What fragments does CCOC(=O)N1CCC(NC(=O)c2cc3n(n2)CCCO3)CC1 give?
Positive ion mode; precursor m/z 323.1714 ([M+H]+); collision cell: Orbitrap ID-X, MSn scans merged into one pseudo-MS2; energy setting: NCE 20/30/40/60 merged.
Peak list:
84.0806,40
128.0705,22
151.0501,34
156.1019,14
169.0607,100
233.1400,33
277.1300,54
323.1715,27
